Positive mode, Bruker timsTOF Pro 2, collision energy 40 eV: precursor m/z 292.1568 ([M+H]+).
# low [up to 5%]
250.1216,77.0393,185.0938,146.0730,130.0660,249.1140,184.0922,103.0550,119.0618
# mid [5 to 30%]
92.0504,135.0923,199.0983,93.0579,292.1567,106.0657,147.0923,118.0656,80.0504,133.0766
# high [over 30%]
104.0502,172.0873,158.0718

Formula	C17H17N5
Smiles	n1ccc(CN2CCn3c(nnc3-c3ccccc3)C2)cc1
